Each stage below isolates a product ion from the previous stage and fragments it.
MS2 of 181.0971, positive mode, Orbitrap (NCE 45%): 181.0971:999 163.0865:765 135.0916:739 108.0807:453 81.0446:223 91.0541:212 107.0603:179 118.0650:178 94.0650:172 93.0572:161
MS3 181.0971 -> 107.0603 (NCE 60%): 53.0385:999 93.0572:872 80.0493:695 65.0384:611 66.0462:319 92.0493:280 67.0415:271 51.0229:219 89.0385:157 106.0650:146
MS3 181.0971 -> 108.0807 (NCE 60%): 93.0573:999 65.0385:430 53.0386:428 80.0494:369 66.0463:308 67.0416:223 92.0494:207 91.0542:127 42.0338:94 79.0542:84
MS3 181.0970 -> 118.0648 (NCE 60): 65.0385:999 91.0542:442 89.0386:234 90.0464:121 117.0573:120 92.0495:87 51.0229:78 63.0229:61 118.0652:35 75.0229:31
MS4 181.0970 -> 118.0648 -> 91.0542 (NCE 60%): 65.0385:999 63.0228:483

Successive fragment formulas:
C9H13N2O2+ -(C3H6O2)-> C6H7N2+
C9H13N2O2+ -(CH5NO2)-> C8H8N+ -(CHN)-> C7H7+
adduct	[M+H]+
formula	C9H12N2O2
smiles	O=C(O)c1n[nH]c2c1CCCCC2
